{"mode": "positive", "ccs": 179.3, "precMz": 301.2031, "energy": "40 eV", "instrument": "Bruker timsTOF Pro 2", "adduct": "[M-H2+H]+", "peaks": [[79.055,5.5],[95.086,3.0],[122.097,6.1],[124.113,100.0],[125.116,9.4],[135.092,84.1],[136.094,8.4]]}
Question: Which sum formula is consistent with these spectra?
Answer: C17H26N4O
Question: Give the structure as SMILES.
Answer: Cn1nc(CNC(=O)C23CCCCC2NCC3)cc1C1CC1
